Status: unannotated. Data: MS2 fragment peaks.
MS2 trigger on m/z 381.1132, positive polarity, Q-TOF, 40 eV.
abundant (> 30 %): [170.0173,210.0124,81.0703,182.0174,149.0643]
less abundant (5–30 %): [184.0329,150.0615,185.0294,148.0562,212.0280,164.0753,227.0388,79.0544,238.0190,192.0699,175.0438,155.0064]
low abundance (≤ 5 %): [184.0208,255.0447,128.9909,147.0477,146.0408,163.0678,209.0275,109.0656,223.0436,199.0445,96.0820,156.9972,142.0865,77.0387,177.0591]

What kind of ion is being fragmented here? [M+H]+
So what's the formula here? C17H18ClFN4O3
Functional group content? carboxylic acid, amide, benzene ring, aryl fluoride, aryl chloride
What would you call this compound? 4-[1-(3-chloro-4-fluorophenyl)-5-methyl-1H-1,2,3-triazole-4-amido]cyclohexane-1-carboxylic acid
Compound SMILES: c1(C(=O)NC2CCC(C(=O)O)CC2)nnn(-c2ccc(F)c(Cl)c2)c1C
